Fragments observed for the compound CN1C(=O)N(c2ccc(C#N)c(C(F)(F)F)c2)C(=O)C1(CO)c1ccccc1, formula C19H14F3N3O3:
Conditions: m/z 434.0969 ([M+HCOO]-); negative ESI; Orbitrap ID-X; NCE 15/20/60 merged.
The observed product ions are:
MZ & Int. \\
358.079 & 100 \\
343.056 & 17 \\
185.033 & 6 \\
184.025 & 14 \\
173.009 & 3 \\
